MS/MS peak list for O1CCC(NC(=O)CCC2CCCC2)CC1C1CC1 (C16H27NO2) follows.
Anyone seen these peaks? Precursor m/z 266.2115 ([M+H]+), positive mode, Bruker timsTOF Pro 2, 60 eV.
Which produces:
# mz, I [%]
65.039, 9
67.054, 5
74.060, 5
77.039, 100
79.054, 82
81.070, 15
91.054, 62
105.070, 13
